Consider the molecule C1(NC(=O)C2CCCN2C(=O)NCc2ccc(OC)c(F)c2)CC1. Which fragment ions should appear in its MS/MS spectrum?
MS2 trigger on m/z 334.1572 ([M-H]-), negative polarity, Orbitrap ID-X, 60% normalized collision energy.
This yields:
large (over 30%): 153.103 [C8H13N2O-]; 61.988 | medium (5 to 30%): 151.087 [C8H11N2O-]; 125.072 [C6H9N2O-]; 96.045 [C5H6NO-]; 54.034 [C3H4N-]; 52.019 [C3H2N-]; 41.998 [CNO-]
